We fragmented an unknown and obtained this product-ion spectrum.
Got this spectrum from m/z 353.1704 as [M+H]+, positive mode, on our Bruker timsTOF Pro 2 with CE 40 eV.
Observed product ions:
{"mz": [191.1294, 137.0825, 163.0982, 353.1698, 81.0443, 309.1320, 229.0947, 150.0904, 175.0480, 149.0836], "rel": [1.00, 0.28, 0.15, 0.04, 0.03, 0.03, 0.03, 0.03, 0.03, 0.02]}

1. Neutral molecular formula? C16H19F3N6
2. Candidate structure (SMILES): CNc1cc(N2CCCC2CNc2cccc(C(F)(F)F)n2)ncn1
